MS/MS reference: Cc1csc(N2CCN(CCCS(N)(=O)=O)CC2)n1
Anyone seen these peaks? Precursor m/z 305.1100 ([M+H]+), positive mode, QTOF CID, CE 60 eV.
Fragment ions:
s (30-100%): 141.048 [C6H9N2S+] 127.033 [C5H7N2S+] 139.032 [C6H7N2S+] 100.021 [C4H6NS+] 114.037 [C5H8NS+]
m (5-30%): 82.066 [C5H8N+] 167.066 84.081 [C5H10N+] 122.026 [C3H8NO2S+] 73.011 [C3H5S+] 125.019 99.014 [C4H5NS+] 143.044 115.035 133.076 169.062 114.026 [C4H6N2S+] 126.037 [C6H8NS+] 114.032 73.013
CCS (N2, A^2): 166.4
